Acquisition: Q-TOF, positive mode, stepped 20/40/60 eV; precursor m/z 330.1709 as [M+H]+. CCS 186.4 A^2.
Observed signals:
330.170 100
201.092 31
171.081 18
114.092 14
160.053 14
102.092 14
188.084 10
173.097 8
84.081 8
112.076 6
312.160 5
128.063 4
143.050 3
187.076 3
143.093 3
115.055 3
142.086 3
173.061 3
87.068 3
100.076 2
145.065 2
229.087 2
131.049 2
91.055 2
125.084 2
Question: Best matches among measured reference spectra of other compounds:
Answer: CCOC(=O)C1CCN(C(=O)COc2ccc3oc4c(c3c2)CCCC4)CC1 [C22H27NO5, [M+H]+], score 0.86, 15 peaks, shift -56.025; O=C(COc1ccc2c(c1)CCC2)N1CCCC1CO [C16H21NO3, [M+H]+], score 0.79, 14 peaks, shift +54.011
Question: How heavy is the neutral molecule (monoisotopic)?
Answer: 329.1627
Question: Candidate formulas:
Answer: C12H23N7O2S (+0.7 ppm), C19H23NO4 (+2.8 ppm), C11H27N3O6S (+4.8 ppm), C14H24ClN5O2 (+5.4 ppm), C13H28ClNO6 (+9.4 ppm); 36 CHNOPSFCl formulas within 10 ppm
Question: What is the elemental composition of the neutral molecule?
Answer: C19H23NO4
Question: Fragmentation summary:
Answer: 201.092 C13H13O2+, 171.081 C12H11O+, 160.053 C10H8O2+, 114.092 C6H12NO+, 102.092 C5H12NO+
Question: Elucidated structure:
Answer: O=C(COc1ccc2oc3c(c2c1)CCCC3)N1CCCC1CO
